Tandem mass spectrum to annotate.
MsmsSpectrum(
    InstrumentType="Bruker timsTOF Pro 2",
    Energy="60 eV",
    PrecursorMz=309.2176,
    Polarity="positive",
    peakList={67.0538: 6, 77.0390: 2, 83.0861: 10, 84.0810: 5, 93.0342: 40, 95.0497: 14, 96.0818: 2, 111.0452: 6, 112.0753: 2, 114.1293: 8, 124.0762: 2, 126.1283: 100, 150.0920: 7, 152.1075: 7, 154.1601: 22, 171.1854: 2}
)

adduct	[M+H]+
formula	C17H28N2O3
name	1-{[3-(3,5-dimethylpiperidin-1-yl)propyl]carbamoyl}cyclopent-3-ene-1-carboxylic acid
smiles	CC1CC(C)CN(CCCNC(=O)C2(C(=O)O)CC=CC2)C1
